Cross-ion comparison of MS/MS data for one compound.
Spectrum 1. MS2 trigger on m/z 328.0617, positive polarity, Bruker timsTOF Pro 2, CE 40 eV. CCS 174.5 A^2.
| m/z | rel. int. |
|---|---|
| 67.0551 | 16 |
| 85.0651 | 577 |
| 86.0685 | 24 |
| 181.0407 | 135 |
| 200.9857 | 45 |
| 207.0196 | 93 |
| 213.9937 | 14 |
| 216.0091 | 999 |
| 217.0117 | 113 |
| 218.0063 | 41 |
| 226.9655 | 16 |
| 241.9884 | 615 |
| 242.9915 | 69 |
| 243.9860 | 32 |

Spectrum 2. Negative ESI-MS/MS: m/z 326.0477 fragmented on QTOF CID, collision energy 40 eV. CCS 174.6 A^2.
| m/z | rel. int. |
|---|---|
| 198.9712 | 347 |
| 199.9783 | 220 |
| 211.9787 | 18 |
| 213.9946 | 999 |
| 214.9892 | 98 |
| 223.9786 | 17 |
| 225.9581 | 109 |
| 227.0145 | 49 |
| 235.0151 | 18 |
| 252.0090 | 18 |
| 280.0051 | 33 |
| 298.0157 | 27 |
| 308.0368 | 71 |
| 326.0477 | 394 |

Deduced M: 327.0544 from 328.0617 as [M+H]+; 327.0550 from 326.0477 as [M-H]-.
{"formula": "C14H15Cl2N3O2", "fragments": "from the [M-H]- precursor, 308.0368 C14H12Cl2N3O-, 280.0051 C12H8Cl2N3O-, 225.9581 C8H2Cl2N3O-, 213.9946 C8H6Cl2N3-, 199.9783 C7H4Cl2N3-", "smiles": "CC1CCOC1C(=O)Nc1nc2cc(Cl)c(Cl)cc2n1C"}
